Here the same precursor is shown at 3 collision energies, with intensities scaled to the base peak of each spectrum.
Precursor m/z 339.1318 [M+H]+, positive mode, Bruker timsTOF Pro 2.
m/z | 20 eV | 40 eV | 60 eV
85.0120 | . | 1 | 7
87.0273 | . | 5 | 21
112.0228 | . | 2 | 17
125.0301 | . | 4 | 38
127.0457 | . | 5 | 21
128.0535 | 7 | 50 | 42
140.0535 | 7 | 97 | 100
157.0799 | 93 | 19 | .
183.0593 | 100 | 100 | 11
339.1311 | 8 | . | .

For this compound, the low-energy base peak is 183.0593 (C8H11N2OS+) and the high-energy base peak is 140.0535 (C7H10NS+).
fragments	183.0593 C8H11N2OS+, 157.0799 C7H13N2S+, 140.0535 C7H10NS+, 128.0535 C6H10NS+, 127.0457 C6H9NS+, 125.0301 C6H7NS+, 112.0228 C5H6NS+
formula	C15H22N4OS2
smiles	CCc1cnc(CCNC(=O)NC(C)(C)c2nc(C)cs2)s1
name	3-[2-(5-ethyl-1,3-thiazol-2-yl)ethyl]-1-[2-(4-methyl-1,3-thiazol-2-yl)propan-2-yl]urea
